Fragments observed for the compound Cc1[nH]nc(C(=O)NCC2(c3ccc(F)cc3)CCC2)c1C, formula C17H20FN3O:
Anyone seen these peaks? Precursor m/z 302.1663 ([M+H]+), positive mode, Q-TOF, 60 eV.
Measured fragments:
83.0297=18
95.0612=3
109.0453=100 "C7H6F+"
115.0551=2
123.0556=66 "C6H7N2O+"
133.0453=2 "C9H6F+"
